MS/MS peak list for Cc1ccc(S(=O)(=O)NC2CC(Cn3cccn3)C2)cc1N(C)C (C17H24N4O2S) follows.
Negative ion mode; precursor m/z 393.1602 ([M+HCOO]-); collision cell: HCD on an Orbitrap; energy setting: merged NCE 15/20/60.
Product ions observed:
| mass | I(rel) [%] | label |
| :-: | :-: | :-: |
| 347.1547 | 100 | C17H23N4O2S- |
| 63.9619 | 22 | O2S- |
| 239.0853 | 21 | C11H15N2O2S- |
| 64.9698 | 10 | HO2S- |
| 198.0587 | 8 | C9H12NO2S- |
| 44.9977 | 5 |  |
| 182.0275 | 3 | C8H8NO2S- |
| 67.0296 | 3 | C3H3N2- |
